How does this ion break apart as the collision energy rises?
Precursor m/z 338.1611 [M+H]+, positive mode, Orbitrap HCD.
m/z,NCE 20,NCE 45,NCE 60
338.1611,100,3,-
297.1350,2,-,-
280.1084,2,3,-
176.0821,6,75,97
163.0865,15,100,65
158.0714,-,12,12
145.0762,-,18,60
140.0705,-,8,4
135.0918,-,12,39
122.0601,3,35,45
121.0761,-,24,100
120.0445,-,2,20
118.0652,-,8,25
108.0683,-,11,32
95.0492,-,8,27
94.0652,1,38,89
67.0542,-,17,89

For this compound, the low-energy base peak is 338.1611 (C18H20N5O2+) and the high-energy base peak is 121.0761 (C7H9N2+).
Note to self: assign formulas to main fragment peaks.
176.0821 C9H10N3O+, 163.0865 C9H11N2O+, 158.0714 C9H8N3+, 145.0762 C9H9N2+, 135.0918 C8H11N2+, 121.0761 C7H9N2+, 118.0652 C8H8N+, 95.0492 C6H7O+
Which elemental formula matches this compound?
C18H19N5O2
Inferred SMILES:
Cc1ncc(C(=O)Oc2ccc(-c3ncn(C)n3)cc2)c(C(C)C)n1
